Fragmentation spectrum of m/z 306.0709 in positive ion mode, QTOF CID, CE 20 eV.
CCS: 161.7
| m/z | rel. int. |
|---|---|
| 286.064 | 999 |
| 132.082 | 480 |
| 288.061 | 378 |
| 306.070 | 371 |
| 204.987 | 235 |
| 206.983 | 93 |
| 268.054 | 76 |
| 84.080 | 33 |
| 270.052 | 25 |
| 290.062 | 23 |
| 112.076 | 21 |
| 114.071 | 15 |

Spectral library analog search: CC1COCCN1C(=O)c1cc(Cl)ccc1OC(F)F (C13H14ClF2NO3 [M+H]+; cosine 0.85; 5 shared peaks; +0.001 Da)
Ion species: [M+H]+
Theoretical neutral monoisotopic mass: 305.0630
Formula: C13H14ClF2NO3
List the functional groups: amide, alcohol, benzene ring, piperidine, aryl chloride
Propose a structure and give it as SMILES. O=C(c1cc(Cl)ccc1OC(F)F)N1CCC(O)CC1
